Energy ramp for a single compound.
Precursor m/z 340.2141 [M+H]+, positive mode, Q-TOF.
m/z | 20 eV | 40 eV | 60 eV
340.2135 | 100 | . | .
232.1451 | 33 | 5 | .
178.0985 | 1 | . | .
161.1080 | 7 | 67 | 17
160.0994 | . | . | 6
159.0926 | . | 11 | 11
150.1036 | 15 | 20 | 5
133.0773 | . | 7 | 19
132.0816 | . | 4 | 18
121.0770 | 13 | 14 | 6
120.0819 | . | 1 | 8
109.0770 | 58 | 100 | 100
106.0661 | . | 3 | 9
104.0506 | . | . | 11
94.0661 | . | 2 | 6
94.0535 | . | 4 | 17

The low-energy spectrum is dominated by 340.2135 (C19H26N5O+), the high-energy spectrum by 109.0770 (C6H9N2+).
Which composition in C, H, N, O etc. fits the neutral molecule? C19H25N5O
Proposed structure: Cn1cnc2c1CCN(CC(=O)N1CCN(c3ccccc3)CC1)C2
